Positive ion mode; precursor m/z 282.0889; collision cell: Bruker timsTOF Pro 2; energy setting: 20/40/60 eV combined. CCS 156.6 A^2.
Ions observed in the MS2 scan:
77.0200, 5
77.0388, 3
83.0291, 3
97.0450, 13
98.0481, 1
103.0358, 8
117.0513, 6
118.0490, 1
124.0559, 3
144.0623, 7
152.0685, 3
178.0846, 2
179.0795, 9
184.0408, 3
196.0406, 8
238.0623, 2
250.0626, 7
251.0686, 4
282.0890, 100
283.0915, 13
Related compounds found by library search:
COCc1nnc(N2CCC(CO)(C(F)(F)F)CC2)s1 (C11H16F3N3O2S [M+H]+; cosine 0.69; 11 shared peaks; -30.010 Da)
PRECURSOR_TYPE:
[M+H]+
MONOISOTOPIC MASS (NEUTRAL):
281.0810
Possible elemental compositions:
C10H14F3N3OS (+2.3 ppm), C15H11F4N (-4.1 ppm), C10H12ClN7O (+8.7 ppm), C9H12N7O2P (+9.3 ppm), C12H13ClFN5 (-9.7 ppm); 32 CHNOPSFCl formulas within 10 ppm
Which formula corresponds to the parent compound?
C10H14F3N3OS
Fragment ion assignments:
250.0626 C9H11F3N3S+, 117.0513 C6H7F2+, 103.0358 C5H5F2+, 97.0450 C6H6F+, 77.0200 C3H3F2+
Contained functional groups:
methoxy, piperidine, trifluoromethyl
What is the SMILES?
COCc1nnc(N2CCC(C(F)(F)F)CC2)s1
